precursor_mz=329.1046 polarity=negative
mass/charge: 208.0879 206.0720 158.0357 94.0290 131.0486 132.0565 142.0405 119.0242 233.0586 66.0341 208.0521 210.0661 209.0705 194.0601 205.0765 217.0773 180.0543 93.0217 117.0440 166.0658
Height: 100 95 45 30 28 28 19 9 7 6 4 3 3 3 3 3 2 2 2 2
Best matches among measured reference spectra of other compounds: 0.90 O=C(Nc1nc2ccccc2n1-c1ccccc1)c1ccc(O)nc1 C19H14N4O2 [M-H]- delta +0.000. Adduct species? [M-H]-. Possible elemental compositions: C19H14N4O2 (+0.6 ppm), C11H24ClFN4S2 (+1.2 ppm), C13H21F3O4S (+1.9 ppm), C8H17ClF2N8O2 (-3.7 ppm), C13H22ClF3N2S (-7.7 ppm); 68 CHNOPSFCl formulas within 10 ppm. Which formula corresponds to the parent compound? C19H14N4O2. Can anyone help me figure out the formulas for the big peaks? 208.0879 C13H10N3-; 206.0720 C13H8N3-; 158.0357 C8H4N3O-; 142.0405 C8H4N3-; 132.0565 C7H6N3-; 119.0242 C6H3N2O-; 94.0290 C5H4NO-; 66.0341 C4H4N-. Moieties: amide; benzene ring; pyridine; imidazole. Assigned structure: O=C(Nc1nc2ccccc2n1-c1ccccc1)c1cc[nH]c(=O)c1. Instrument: Bruker timsTOF Pro 2. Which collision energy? 60 eV. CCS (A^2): 190.0.
